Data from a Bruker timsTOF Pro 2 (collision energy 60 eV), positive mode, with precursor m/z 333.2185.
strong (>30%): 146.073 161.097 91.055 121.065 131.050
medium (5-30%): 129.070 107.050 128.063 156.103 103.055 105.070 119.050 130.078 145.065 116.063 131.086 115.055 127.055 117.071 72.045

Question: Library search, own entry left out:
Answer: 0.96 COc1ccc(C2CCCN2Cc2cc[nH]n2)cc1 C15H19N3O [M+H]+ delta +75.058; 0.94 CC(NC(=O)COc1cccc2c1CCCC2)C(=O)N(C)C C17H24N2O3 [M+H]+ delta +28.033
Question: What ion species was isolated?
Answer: [M+H]+
Question: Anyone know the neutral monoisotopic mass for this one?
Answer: 332.2100
Question: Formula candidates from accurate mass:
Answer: C18H33ClO3 (-1.8 ppm), C19H28N2O3 (+3.7 ppm), C17H30F2N2S (+4.4 ppm), C14H26F2N6O (-7.2 ppm), C14H28F4N2O2 (+7.6 ppm); 19 CHNOPSFCl formulas within 10 ppm
Question: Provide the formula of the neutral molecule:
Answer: C19H28N2O3
Question: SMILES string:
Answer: COc1cccc2c1CCCC2NCC1CCC(C(=O)N(C)C)O1
